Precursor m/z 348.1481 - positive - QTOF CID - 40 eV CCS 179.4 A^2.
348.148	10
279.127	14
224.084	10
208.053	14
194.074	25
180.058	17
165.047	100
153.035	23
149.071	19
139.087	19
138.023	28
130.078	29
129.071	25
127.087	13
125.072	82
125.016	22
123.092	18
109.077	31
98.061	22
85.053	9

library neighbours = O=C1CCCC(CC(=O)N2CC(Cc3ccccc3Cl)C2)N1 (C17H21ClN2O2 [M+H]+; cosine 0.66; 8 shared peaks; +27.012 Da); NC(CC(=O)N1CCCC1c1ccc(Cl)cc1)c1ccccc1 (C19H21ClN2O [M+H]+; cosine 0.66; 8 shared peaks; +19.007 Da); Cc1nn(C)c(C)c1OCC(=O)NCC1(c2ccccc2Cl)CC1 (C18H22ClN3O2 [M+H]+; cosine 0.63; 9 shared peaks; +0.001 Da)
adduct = [M+H]+
formula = C18H22ClN3O2
fragments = 165.047 C10H10Cl+; 138.023 C8H7Cl+; 130.078 C10H10+; 125.072 C6H9N2O+; 109.077 C6H9N2+
groups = amide, benzene ring, pyrrolidine, pyrazole, aryl chloride
smiles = Cc1nn(C)c(C)c1OCC(=O)N1CCC(c2ccc(Cl)cc2)C1
